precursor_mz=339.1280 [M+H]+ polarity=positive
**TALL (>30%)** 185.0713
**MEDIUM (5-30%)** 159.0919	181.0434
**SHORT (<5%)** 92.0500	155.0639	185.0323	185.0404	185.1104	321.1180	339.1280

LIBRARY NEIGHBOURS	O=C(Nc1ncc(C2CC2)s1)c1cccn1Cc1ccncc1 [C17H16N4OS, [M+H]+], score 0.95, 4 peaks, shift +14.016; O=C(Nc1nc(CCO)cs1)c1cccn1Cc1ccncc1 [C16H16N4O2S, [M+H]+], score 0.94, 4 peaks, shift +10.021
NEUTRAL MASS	338.1201
FORMULA	C18H18N4OS
PRECURSOR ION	C18H19N4OS+
FRAGMENTS	185.0713 C11H9N2O+; 181.0434 C8H9N2OS+; 159.0919 C10H11N2+; 155.0639 C7H11N2S+
SMILES	O=C(Nc1nc2c(s1)CCCC2)c1cccn1Cc1ccncc1
INSTRUMENT	Orbitrap ID-X
COLLISION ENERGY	NCE 30
